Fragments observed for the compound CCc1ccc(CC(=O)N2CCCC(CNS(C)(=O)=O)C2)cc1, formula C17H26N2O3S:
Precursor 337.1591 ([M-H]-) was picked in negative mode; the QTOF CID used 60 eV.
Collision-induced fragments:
>30%: 63.9626; 91.9806; 93.9971; 191.0856
5-30%: 64.9717; 78.9737; 78.9859; 176.0612
<5%: 111.0916; 158.0523; 176.0654; 192.0933
